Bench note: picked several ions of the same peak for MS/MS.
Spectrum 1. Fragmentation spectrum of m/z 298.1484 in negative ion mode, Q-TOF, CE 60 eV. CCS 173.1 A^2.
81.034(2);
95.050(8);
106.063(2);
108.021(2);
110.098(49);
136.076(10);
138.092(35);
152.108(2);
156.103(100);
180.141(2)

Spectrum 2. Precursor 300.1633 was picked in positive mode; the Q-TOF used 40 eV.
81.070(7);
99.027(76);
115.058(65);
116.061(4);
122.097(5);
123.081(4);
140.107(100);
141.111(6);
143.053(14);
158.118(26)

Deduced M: 299.1557 from 298.1484 as [M-H]-; 299.1560 from 300.1633 as [M+H]+.
- Elemental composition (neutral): C15H25NO3S
- Annotated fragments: from the [M+H]+ precursor, 158.118 C8H16NO2+, 143.053 C7H11OS+, 140.107 C8H14NO+, 115.058 C6H11S+, 99.027 C5H7S+
- Output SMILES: O=C(O)CCC1CCCCN1C(=O)CC1CCSCC1
